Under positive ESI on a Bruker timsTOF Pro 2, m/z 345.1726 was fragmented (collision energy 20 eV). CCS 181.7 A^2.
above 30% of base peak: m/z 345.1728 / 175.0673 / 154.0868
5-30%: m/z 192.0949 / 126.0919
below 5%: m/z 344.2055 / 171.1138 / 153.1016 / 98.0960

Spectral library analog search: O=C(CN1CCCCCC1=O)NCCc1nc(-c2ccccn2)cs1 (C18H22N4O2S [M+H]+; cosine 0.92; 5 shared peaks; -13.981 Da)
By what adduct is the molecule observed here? [M+H]+
Molecule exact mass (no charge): 344.1649
Formulas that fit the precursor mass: C18H21FN4O2 (+1.4 ppm), C17H26ClFN2O2 (-4.0 ppm), C11H18F2N10O (+5.8 ppm), C15H22F6N2 (-9.9 ppm); 55 CHNOPSFCl formulas within 10 ppm
Formula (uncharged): C18H21FN4O2
Anyone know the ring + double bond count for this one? 10
Deduced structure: C(NC(=O)CN1CCCCCC1=O)(c1ccc(F)cc1)c1ncc[nH]1
